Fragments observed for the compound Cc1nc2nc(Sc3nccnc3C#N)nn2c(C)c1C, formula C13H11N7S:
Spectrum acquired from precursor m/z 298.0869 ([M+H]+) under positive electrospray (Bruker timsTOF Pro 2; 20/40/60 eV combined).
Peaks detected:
mz,intensity
80.038,7
80.050,3
120.057,8
121.064,8
121.077,8
135.079,3
148.087,5
161.083,3
162.091,35
239.105,8
257.074,4
298.088,100
CCS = 166.6
